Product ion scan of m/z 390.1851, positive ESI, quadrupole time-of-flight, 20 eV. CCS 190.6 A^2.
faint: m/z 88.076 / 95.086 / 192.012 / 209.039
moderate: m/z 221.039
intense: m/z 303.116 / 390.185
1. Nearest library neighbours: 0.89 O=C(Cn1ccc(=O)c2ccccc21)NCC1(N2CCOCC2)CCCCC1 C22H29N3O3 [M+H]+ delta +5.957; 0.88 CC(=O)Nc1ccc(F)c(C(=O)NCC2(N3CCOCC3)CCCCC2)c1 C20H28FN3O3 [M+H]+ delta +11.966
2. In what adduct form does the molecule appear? [M+H]+
3. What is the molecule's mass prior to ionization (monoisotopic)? 389.1773
4. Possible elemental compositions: C28H23NO (-0.4 ppm), C20H27N3O3S (+1.3 ppm), C14H30Cl2FN5O2 (+4.5 ppm), C14H32ClN3O5S (+6.9 ppm), C17H29Cl2N5O (+7.5 ppm); 89 CHNOPSFCl formulas within 10 ppm
5. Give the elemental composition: C20H27N3O3S
6. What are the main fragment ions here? 303.116 C16H19N2O2S+, 88.076 C4H10NO+
7. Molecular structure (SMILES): O=S(=O)(NCC1(N2CCOCC2)CCCCC1)c1cccc2cnccc12
